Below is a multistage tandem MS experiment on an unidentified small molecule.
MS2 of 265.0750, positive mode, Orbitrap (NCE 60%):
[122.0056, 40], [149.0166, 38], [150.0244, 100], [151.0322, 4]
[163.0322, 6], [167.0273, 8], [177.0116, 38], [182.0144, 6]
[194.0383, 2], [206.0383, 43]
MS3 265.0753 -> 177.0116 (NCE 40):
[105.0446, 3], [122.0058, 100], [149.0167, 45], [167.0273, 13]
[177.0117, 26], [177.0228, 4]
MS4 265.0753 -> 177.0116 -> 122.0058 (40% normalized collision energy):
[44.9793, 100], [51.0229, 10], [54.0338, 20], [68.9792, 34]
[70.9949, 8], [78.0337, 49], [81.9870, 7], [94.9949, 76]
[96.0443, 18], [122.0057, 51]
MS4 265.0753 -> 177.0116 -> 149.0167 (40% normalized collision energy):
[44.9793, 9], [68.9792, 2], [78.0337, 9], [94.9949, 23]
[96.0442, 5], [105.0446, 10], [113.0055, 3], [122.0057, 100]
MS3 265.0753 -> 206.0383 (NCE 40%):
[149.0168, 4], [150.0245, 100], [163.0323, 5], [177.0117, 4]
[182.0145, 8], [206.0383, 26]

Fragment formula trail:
C11H13N4O2S+ -(C3H8N2O)-> C8H5N2OS+ -(C2HNO)-> C6H4NS+
C11H13N4O2S+ -(C3H8N2O)-> C8H5N2OS+ -(CO)-> C7H5N2S+
C11H13N4O2S+ -(C2H5NO)-> C9H8N3OS+
- Ionization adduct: [M+H]+
- So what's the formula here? C11H12N4O2S
- Structure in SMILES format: s1c(N)nc2ccc(C(=O)NCCC(N)=O)cc12
